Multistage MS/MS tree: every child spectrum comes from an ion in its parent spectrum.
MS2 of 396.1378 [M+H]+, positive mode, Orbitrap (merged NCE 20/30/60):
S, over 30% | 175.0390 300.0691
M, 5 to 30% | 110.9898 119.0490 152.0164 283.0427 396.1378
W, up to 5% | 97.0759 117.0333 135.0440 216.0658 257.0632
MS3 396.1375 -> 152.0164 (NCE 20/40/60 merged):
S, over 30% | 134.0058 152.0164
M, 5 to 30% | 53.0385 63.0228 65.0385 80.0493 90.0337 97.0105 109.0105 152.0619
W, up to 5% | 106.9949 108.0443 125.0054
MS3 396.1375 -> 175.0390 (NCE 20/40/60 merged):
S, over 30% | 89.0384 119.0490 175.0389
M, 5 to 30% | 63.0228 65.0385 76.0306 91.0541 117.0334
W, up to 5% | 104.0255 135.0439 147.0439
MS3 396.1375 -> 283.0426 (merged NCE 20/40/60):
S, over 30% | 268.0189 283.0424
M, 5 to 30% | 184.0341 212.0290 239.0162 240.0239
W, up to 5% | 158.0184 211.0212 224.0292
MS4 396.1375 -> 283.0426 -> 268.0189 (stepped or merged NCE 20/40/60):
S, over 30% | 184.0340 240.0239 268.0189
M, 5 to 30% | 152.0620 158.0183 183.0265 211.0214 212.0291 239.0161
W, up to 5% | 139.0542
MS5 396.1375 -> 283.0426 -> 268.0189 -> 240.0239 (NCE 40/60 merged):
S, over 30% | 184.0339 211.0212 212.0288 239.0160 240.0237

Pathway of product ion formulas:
C21H22N3O3S+ -(C14H16N2O2)-> C7H6NOS+
C21H22N3O3S+ -(C11H15N3S)-> C10H7O3+
C21H22N3O3S+ -(C5H11N3)-> C16H11O3S+ -(CH3)-> C15H8O3S+ -(CO)-> C14H8O2S+
{"formula": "C21H21N3O3S", "smiles": "COc1cccc2cc(C(=O)NCC(c3ccsc3)n3nc(C)cc3C)oc12"}
